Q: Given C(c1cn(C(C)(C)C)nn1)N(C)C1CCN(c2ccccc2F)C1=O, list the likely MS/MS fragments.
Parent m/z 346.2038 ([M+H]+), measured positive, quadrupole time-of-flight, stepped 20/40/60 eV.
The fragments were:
Intense: 124.0562 [C7H7FN+], 290.1417 [C14H17FN5O+], 346.2041 [C18H25FN5O+]
Moderate: 94.0657, 108.0813, 110.0970, 111.0927 [C6H11N2+], 122.0406 [C7H5FN+], 123.0920 [C7H11N2+], 139.0979 [C6H11N4+], 191.0983 [C11H12FN2+], 195.1611, 209.1087 [C11H14FN2O+], 221.1086 [C12H14FN2O+], 234.1406, 262.1356
Faint: 77.0391 [C6H5+], 125.0636 [C7H8FN+], 235.1309, 245.1089
Collision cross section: 186.0
